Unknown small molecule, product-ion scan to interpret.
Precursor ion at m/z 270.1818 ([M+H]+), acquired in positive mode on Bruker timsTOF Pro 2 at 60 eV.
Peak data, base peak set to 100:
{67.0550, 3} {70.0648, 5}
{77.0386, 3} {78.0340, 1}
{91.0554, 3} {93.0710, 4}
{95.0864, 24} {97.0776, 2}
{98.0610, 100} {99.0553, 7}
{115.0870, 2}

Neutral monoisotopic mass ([M+H]+): 270.1818 - 1.0073 = 269.1745 Da
Mass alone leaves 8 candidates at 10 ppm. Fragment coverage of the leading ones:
C10H24FN3O4 -2.1 ppm, 5%
C13H23N3O3 +2.2 ppm, 100%
C7H24N7O2P +6.0 ppm, 4%
C11H20FN7 -7.1 ppm, 35%
The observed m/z 98.0610 matches C5H8NO+, which is contained in C13H23N3O3 and absent from C11H20FN7.
The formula C13H23N3O3 best accounts for the observed fragments, at +2.2 ppm and RDBE 4.
Which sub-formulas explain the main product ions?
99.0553 C4H7N2O+, loss of C9H17NO2
98.0610 C5H8NO+, loss of C8H16N2O2
95.0864 C7H11+, loss of C6H13N3O3
93.0710 C7H9+, loss of C6H15N3O3
70.0648 C4H8N+, loss of C9H16N2O3; pyrrolinium (proline/pyrrolidine immonium)
These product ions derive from CN1CC(NC(=O)NCC2CCC(C)(C)O2)CC1=O, molecular formula C13H23N3O3.
The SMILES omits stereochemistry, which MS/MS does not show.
